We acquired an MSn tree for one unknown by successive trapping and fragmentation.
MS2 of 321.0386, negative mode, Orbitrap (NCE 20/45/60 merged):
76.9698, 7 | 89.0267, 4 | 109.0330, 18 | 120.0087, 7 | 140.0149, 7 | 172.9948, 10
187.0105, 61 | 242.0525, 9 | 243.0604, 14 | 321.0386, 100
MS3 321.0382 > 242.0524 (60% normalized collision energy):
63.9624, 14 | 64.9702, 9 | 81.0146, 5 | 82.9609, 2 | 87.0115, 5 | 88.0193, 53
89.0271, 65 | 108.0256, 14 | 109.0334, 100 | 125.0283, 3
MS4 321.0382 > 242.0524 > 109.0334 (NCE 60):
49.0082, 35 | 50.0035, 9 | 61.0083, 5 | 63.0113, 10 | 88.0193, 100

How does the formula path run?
C11H14FN2O4S2- -(CH3O2S)-> C10H11FN2O2S-
Adduct	[M-H]-
Formula	C11H15FN2O4S2
Smiles	CS(=O)(=O)Nc1ccc(S(=O)(=O)N2CCCC2)c(F)c1
